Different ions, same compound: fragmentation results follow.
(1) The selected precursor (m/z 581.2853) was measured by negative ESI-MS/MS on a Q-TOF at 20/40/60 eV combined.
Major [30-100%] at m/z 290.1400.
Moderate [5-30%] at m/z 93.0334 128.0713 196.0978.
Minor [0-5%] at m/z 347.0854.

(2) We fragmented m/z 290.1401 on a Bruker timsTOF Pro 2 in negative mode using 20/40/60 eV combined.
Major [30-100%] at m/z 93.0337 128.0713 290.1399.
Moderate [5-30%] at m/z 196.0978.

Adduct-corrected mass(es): 291.1463 from 581.2853 as [2M-H]-, 291.1474 from 290.1401 as [M-H]-.
FORMULA: C16H21NO4
FRAGMENTS: from the [M-H]- precursor, 196.0978 C10H14NO3-, 128.0713 C6H10NO2-, 93.0337 C6H5O-
SMILES: CC1(C(=O)O)CCN(C(=O)CCCOc2ccccc2)C1
